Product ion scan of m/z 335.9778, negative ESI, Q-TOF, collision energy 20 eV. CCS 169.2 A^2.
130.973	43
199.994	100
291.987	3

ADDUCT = [M-H]-
NEUTRAL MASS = 336.9845
CANDIDATE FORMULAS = C11H12ClNO5S2 (+1.6 ppm), C12H8ClN5OS2 (-2.4 ppm), C9H8FN3O6S2 (+3.6 ppm); 89 CHNOPSFCl formulas within 10 ppm
FORMULA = C11H12ClNO5S2
FRAGMENTS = 199.994 C8H7ClNOS-, 130.973 C5H4ClS-
RDBE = 6
SMILES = Cc1csc(C(=O)N2CCS(=O)(=O)CC2C(=O)O)c1Cl
